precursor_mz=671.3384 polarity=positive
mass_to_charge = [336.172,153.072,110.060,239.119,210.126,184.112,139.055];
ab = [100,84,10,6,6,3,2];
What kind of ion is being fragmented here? [2M+H]+. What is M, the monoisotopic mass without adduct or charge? 335.1645. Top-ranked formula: C17H22FN3O3. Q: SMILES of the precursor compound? COc1ccc(C(C)NC(=O)N(C)Cc2c(C)noc2C)cc1F. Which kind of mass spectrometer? Bruker timsTOF Pro 2. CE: stepped 20/40/60 eV. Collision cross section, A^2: 242.4.
